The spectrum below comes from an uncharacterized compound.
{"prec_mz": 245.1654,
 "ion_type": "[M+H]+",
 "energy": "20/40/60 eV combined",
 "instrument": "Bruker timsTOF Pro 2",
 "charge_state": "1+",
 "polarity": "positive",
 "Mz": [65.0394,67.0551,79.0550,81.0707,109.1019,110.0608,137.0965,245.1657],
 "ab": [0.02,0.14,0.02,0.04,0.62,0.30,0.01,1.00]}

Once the [M+H]+ adduct is accounted for, M = 245.1654 - 1.0073 = 244.1581 Da.
6 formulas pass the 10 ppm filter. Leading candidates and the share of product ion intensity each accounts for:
C15H20N2O +2.3 ppm, 100%
C12H21FN2O2 -2.4 ppm, 100%
C8H17FN8 +8.6 ppm, 100%
The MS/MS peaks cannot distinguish C15H20N2O from C8H17FN8. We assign C15H20N2O (+2.3 ppm error, RDBE 7).
Annotated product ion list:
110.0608 C6H8NO+, loss of C9H13N
109.1019 C8H13+, loss of C7H8N2O
81.0707 C6H9+, loss of C9H12N2O
67.0551 C5H7+, loss of C10H14N2O
Hence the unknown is Cc1cnccc1NC(=O)C12CCCC1CCC2, corresponding to C15H20N2O.
